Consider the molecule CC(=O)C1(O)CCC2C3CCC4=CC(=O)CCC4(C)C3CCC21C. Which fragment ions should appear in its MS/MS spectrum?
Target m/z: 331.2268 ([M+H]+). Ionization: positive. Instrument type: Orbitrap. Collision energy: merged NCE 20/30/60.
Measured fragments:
43.0176 27
79.0538 18
81.0695 18
97.0643 92
105.0694 9
109.0643 84
123.0800 12
253.1942 10
271.2053 9
295.2055 11
313.2160 21
331.2264 100
